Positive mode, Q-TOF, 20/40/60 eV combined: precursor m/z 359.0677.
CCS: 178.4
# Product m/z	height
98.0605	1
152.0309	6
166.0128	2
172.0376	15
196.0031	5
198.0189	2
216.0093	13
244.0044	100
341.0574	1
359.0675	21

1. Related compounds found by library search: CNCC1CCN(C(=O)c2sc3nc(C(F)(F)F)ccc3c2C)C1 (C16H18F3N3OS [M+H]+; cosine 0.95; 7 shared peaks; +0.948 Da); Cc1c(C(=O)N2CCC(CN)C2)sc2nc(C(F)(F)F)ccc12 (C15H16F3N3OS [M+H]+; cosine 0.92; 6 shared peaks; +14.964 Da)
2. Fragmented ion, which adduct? [M+H]+
3. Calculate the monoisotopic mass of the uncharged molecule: 358.0599
4. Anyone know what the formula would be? C15H13F3N2O3S
5. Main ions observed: 244.0044 C10H5F3NOS+
6. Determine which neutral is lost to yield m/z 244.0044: C5H9NO2
7. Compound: 1-[3-methyl-6-(trifluoromethyl)thieno[2,3-b]pyridine-2-carbonyl]pyrrolidine-3-carboxylic acid
8. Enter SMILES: Cc1c(C(=O)N2CCC(C(=O)O)C2)sc2nc(C(F)(F)F)ccc12
